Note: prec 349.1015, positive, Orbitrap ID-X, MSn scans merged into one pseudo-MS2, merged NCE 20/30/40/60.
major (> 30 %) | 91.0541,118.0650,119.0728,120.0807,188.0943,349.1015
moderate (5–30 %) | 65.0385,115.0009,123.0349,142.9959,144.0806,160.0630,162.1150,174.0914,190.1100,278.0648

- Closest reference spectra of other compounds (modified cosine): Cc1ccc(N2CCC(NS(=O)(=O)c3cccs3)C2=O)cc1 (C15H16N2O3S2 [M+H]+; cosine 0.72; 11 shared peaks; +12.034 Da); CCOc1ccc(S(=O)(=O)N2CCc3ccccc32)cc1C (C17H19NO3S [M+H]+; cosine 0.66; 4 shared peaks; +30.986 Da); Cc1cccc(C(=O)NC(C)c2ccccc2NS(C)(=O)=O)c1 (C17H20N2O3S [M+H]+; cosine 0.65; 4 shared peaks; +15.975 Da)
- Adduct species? [M+H]+
- Formula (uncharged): C17H17FN2O3S
- Can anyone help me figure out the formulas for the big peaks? 188.0943 C11H12N2O+, 120.0807 C8H10N+, 119.0728 C8H9N+, 118.0650 C8H8N+, 91.0541 C7H7+
- Title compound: 3-FLUORO-N-[1-(4-METHYLPHENYL)-2-OXOPYRROLIDIN-3-YL]BENZENE-1-SULFONAMIDE
- Assigned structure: Cc1ccc(N2CCC(NS(=O)(=O)c3cccc(F)c3)C2=O)cc1
